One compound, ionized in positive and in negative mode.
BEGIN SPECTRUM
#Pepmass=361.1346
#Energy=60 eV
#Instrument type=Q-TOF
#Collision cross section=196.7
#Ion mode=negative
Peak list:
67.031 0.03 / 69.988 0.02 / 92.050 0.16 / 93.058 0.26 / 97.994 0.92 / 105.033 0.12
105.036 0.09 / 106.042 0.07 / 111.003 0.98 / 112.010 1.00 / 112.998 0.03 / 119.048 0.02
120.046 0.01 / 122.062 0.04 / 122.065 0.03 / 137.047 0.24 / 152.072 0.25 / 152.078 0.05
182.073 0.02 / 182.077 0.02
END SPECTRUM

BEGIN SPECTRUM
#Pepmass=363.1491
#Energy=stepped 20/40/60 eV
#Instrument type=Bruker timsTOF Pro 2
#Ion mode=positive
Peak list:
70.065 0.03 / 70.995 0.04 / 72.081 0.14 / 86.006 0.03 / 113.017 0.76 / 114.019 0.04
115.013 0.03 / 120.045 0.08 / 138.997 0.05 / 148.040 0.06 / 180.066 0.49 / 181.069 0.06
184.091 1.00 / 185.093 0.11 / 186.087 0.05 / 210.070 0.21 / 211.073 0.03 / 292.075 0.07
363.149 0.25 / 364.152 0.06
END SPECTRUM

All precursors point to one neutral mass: 362.1419 from 361.1346 as [M-H]-; 362.1418 from 363.1491 as [M+H]+.
{"formula": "C17H22N4O3S", "fragments": "from the [M+H]+ precursor, 210.070 C9H12N3OS+; 184.091 C8H14N3S+; 180.066 C9H10NO3+; 113.017 C4H5N2S+; 72.081 C4H10N+", "smiles": "COC(=O)c1c(C)[nH]c(C(=O)Nc2nc(CN3CCCC3)cs2)c1C", "name": "methyl 2,4-dimethyl-5-({4-[(pyrrolidin-1-yl)methyl]-1,3-thiazol-2-yl}carbamoyl)-1H-pyrrole-3-carboxylate"}
